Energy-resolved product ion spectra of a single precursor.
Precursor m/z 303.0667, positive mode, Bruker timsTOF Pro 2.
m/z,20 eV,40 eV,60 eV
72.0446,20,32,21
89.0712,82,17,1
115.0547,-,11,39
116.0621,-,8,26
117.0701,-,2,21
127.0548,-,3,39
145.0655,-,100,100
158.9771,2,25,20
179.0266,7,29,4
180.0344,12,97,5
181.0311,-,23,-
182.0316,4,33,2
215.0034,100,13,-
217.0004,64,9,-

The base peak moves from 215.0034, C10H9Cl2O+, at the lowest energy to 145.0655, C10H9O+, at the highest.
What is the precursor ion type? [M+H]+
Anyone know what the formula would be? C13H16Cl2N2O2
SMILES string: c1(Cl)c(Cl)ccc2c1OCCCC2NC(=O)N(C)C
